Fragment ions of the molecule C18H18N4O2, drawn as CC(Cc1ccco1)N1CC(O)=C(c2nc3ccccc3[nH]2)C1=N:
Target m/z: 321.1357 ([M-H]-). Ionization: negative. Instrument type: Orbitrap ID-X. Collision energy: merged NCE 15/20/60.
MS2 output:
82.017 (9)
131.061 (6) C8H7N2-
143.061 (4) C9H7N2-
159.056 (3) C9H7N2O-
168.056 (8) C10H6N3-
171.055 (2) C10H7N2O-
186.066 (11) C10H8N3O-
213.077 (100) C11H9N4O-
321.135 (10) C18H17N4O2-
